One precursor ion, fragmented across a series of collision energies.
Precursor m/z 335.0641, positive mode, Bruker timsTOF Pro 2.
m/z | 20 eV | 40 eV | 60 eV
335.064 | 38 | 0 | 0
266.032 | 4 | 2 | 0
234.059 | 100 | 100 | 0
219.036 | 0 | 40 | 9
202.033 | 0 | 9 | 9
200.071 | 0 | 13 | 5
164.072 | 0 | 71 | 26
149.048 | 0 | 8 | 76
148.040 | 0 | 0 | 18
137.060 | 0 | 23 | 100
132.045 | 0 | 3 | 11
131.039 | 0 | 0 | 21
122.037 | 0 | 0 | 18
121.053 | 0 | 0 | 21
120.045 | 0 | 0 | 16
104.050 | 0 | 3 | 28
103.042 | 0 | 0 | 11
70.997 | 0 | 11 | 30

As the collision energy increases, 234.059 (C12H12NO2S+) gives way to 137.060 (C8H9O2+) as the dominant ion.
adduct	[M+H]+
fragments	234.059 C12H12NO2S+; 137.060 C8H9O2+
formula	C14H14N4O2S2
smiles	COc1cccc(-c2nc(CSc3nnc[nH]3)cs2)c1OC
